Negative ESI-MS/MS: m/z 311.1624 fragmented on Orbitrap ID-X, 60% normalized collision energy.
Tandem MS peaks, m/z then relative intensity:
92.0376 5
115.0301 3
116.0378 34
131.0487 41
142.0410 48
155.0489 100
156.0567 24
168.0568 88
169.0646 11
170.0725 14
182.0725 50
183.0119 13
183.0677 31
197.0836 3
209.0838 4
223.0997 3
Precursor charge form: [M-H]-
State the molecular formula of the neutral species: C16H20N6O
What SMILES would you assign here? CC1CN(Cc2cn(-c3ccc4nc[nH]c4c3)nn2)CC(C)O1
